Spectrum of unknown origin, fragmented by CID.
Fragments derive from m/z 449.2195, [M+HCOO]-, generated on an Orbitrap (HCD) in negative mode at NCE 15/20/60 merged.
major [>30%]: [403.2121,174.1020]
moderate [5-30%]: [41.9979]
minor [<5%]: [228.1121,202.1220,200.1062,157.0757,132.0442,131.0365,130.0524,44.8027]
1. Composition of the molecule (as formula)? C24H28N4O2
2. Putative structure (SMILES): C1(=O)c2ccccc2CN1C(CC(C)C)C(=O)NCCCc1nc2ccccc2[nH]1
